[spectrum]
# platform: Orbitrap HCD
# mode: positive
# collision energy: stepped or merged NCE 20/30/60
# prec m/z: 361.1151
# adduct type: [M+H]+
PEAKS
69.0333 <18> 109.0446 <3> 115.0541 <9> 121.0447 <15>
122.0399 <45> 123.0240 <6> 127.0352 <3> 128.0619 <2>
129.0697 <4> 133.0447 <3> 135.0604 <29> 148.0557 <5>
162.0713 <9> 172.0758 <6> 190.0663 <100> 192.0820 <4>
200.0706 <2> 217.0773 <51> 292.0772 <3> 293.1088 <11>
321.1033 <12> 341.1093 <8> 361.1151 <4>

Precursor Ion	C19H16F3N2O2+
Fragments	217.0773 C12H10FN2O+, 190.0663 C11H9FNO+, 122.0399 C7H5FN+
Formula	C19H15F3N2O2
Groups	amide; benzene ring; aryl fluoride
Smiles	O=C(NCCc1coc(-c2ccc(F)cc2)n1)C(F)(F)c1ccccc1
